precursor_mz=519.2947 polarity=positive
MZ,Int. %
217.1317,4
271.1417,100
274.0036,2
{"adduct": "[2M+Na]+", "formula": "C14H20N2O2", "groups": "amide, methoxy, primary amine, benzene ring, pyrrolidine", "smiles": "COCC1CCCN1C(=O)c1ccc(CN)cc1", "instrument": "Bruker timsTOF Pro 2", "collision_energy": "60 eV", "ccs": "234.1"}
